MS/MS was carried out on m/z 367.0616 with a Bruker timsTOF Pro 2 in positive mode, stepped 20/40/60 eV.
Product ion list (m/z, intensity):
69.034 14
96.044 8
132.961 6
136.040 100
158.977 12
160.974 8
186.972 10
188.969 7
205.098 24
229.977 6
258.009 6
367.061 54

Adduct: [M+H]+
Neutral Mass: 366.0538
Precursor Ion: C17H17Cl2N2O3+
Fragments: 205.098 C11H13N2O2+, 136.040 C7H6NO2+, 69.034 C4H5O+
Formula: C17H16Cl2N2O3
Rdbe: 10
Groups: amide; benzene ring; pyrrolidine; aryl chloride
Smiles: C1CC(Oc2ccc(Cl)c(Cl)c2)CN1C(=O)c1cc(C2CC2)on1
